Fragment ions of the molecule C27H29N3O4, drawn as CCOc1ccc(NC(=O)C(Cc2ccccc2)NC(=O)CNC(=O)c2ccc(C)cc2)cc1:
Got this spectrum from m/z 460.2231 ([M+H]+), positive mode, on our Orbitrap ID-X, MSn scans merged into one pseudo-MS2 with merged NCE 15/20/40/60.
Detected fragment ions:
s (over 30%) | 120.0806 103.0541 77.0384
m (5 to 30%) | 323.1391 285.1598 119.0489 95.0490 91.0541
